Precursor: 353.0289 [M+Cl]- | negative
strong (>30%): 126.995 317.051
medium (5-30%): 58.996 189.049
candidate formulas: C9H14F4N4S2 (-0.3 ppm), C16H15ClN2OS (+0.4 ppm), C13H13ClF6 (-4.7 ppm); 36 CHNOPSFCl formulas within 5 ppm
formula: C16H15ClN2OS
smiles: O(CCSCc1nc2ccccc2[nH]1)c1ccc(Cl)cc1
instrument: Orbitrap ID-X, MSn scans merged into one pseudo-MS2
collision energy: stepped or merged NCE 15/20/40/60
